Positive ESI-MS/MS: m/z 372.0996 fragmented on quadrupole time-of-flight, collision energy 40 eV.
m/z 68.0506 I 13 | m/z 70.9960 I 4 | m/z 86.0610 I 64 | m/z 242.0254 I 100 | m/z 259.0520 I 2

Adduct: [M+H]+
Mass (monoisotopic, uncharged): 371.0915
Formulas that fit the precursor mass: C16H16F3N3O2S (+2.1 ppm), C21H13F4NO (-2.7 ppm), C15H14N7O3P (+7.4 ppm), C14H16F2N5O3P (-9.6 ppm); 131 CHNOPSFCl formulas within 10 ppm
Anyone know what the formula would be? C16H16F3N3O2S
Exercise: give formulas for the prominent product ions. 242.0254 C11H7F3NS+; 86.0610 C4H8NO+; 68.0506 C4H6N+
Any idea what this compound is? 4-hydroxy-N-({2-[4-(trifluoromethyl)phenyl]-1,3-thiazol-4-yl}methyl)pyrrolidine-2-carboxamide
Connectivity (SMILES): C(F)(F)(F)c1ccc(-c2nc(CNC(=O)C3CC(O)CN3)cs2)cc1
